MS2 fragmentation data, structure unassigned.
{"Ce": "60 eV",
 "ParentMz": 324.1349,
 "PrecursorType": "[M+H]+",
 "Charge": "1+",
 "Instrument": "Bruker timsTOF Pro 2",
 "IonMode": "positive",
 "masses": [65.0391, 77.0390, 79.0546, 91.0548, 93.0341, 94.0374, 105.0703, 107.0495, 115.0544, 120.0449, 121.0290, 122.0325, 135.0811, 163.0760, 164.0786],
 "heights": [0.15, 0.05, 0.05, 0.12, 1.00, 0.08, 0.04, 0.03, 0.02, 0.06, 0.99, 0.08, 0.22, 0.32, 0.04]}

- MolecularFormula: C18H17N3O3
- Deduced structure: CCCOc1cccc(C(=O)Nc2ccc(-c3nnco3)cc2)c1
